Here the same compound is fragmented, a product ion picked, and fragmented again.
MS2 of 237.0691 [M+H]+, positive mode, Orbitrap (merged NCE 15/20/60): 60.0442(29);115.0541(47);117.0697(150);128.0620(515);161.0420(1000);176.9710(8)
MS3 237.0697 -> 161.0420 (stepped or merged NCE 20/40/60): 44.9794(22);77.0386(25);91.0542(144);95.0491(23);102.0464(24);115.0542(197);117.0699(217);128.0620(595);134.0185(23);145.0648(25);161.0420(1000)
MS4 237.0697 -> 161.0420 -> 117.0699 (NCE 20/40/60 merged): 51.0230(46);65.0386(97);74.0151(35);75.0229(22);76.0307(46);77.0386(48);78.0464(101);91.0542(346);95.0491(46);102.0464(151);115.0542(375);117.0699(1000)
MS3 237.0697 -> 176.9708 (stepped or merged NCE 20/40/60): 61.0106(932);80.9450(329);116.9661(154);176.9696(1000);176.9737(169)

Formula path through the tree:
C11H13N2O2S+ -(CH4N2O2)-> C10H9S+ -(CS)-> C9H9+
Which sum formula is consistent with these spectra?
C11H12N2O2S
Molecular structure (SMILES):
CC(c1cc2ccccc2s1)N(O)C(N)=O
Annotated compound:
Zileuton
